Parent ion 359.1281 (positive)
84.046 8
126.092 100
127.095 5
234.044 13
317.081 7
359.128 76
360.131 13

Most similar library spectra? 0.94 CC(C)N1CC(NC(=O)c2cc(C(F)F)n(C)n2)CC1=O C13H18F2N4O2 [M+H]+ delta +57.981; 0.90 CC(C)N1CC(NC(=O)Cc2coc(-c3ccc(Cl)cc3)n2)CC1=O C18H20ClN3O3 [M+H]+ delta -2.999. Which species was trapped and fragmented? [M+H]+. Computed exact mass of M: 358.1197. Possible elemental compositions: C23H18O4 (+0.9 ppm), C18H19ClN4O2 (+3.3 ppm), C13H19ClF4N4O (+6.9 ppm), C10H16FN10O2P (+8.1 ppm); 94 CHNOPSFCl formulas within 10 ppm. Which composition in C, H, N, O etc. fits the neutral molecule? C18H19ClN4O2. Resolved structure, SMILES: CC(C)N1CC(NC(=O)c2ccnc(-c3ccc(Cl)cc3)n2)CC1=O. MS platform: Bruker timsTOF Pro 2. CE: 20 eV. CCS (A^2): 194.2.
